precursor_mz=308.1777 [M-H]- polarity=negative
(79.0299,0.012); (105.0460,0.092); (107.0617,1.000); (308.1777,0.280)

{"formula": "C19H23N3O", "fragments": "107.0617 C6H7N2-, 105.0460 C6H5N2-", "rdbe": "10", "smiles": "Cc1cccc(C2(NC(=O)C(C)c3cncnc3)CCCC2)c1", "name": "N-[1-(3-methylphenyl)cyclopentyl]-2-(pyrimidin-5-yl)propanamide", "instrument": "Bruker timsTOF Pro 2", "collision_energy": "20/40/60 eV combined", "ccs": "176.4"}
